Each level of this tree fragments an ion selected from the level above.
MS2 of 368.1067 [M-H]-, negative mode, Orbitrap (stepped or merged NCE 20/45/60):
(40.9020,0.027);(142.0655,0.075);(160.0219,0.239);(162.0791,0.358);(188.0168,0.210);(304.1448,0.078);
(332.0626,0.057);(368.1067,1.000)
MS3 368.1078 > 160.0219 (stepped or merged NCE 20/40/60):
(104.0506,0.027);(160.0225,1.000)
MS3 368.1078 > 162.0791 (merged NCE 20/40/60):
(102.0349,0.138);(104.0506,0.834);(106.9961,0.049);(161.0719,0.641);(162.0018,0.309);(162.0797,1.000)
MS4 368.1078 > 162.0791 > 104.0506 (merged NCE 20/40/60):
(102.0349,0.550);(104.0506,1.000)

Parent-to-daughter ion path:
C19H18N3O3S- -(C10H12N2O3)-> C9H6NS-
C19H18N3O3S- -(C10H8NO2S)-> C9H10N2O- -(C2H4NO)-> C7H6N-
1. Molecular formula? C19H19N3O3S
2. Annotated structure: CNC(=O)Cc1ccc(NS(=O)(=O)c2c(C)ccc3cccnc23)cc1
